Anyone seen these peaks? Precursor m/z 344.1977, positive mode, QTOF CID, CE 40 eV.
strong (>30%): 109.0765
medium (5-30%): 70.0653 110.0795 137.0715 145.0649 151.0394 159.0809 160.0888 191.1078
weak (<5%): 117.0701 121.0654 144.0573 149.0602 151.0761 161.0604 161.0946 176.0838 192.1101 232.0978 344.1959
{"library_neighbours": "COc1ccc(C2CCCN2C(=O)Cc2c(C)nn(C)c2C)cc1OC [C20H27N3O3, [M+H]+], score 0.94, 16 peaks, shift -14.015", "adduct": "[M+H]+", "formula": "C19H25N3O3", "precursor_ion": "C19H26N3O3+", "fragments": "191.1078 C12H15O2+; 160.0888 C9H10N3+; 137.0715 C7H9N2O+; 109.0765 C6H9N2+; 70.0653 C4H8N+", "smiles": "c1(C2CCCN2C(=O)Cc2c(C)n[nH]c2C)ccc(OC)c(OC)c1", "name": "1-[2-(3,4-dimethoxyphenyl)pyrrolidin-1-yl]-2-(3,5-dimethyl-1H-pyrazol-4-yl)ethan-1-one"}
